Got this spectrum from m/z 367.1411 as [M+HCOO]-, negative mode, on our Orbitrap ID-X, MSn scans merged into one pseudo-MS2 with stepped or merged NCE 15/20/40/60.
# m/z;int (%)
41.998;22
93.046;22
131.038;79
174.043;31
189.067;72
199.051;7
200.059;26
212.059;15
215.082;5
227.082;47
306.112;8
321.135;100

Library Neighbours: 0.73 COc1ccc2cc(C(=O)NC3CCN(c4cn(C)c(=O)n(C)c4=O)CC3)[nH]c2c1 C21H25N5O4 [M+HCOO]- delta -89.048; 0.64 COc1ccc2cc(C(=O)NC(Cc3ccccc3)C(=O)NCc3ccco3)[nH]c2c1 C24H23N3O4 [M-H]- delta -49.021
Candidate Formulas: C18H18N4O2 (-0.2 ppm), C14H23FO7 (+0.4 ppm), C11H18N10S (-2.4 ppm); 21 CHNOPSFCl formulas within 5 ppm
Formula: C18H18N4O2
Precursor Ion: C19H19N4O4-
Smiles: COc1ccc2cc(C(=O)NC3CN(c4ccccn4)C3)[nH]c2c1
Name: 6-methoxy-N-[1-(pyridin-2-yl)azetidin-3-yl]-1H-indole-2-carboxamide
